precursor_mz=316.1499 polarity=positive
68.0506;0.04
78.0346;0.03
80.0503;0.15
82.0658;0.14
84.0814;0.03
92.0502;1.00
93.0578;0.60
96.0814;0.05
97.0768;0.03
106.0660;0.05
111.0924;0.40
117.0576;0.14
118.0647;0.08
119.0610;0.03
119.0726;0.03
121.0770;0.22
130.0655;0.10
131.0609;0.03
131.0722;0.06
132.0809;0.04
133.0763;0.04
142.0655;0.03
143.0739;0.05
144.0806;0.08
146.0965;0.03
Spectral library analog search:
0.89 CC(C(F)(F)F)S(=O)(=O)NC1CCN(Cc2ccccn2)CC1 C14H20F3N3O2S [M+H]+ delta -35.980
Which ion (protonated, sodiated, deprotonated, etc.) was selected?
[M+H]+
Formulas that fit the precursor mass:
C14H22FN3O2S (+3.0 ppm), C9H23ClFN7S (+5.7 ppm), C11H20F3N3O4 (+6.5 ppm), C15H23FNO3P (+8.5 ppm), C11H18FN7O3 (-9.2 ppm); 34 CHNOPSFCl formulas within 10 ppm
MolecularFormula:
C14H22FN3O2S
Assigned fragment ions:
117.0576 C8H7N+; 111.0924 C6H11N2+; 93.0578 C6H7N+
Structure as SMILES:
O=S(=O)(CCCF)NC1CCN(Cc2ccccn2)CC1
MS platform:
Bruker timsTOF Pro 2
Energy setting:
60 eV
Collision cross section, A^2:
174.1
